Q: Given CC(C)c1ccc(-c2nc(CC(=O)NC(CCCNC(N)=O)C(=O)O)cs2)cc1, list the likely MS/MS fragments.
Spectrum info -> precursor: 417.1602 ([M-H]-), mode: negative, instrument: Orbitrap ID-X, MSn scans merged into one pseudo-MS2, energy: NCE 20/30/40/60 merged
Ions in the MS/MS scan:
high (> 30 %): 131.0819 [C5H11N2O2-]
mid (5–30 %): 174.0870 [C6H12N3O3-]	374.1519 [C19H24N3O3S-]	417.1578 [C20H25N4O4S-]
low (≤ 5 %): 41.9982 [CNO-]
